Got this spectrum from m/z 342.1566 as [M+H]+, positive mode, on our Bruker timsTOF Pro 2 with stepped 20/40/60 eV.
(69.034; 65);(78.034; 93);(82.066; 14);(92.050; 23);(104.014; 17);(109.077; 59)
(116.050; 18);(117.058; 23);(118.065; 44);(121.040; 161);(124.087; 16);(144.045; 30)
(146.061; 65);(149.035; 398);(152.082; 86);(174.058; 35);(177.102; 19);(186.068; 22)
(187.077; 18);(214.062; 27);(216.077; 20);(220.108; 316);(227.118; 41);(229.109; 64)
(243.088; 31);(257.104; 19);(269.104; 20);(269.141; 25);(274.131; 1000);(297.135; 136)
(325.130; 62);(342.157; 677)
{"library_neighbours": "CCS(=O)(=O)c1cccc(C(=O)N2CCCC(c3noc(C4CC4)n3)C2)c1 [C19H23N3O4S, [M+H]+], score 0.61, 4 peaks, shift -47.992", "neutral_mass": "341.1488", "candidate_formulas": "C14H28FNO3S2 (-0.4 ppm), C17H19N5O3 (+1.6 ppm), C13H23F3N3O2P (+3.9 ppm), C14H29ClNO4P (-8.6 ppm); 44 CHNOPSFCl formulas within 10 ppm", "formula": "C17H19N5O3", "fragments": "274.131 C13H16N5O2+; 220.108 C11H14N3O2+; 149.035 C7H5N2O2+", "groups": "amide, pyridine, piperidine", "smiles": "NC(=O)c1ccc(C(=O)N2CCCC(c3noc(C4CC4)n3)C2)cn1"}
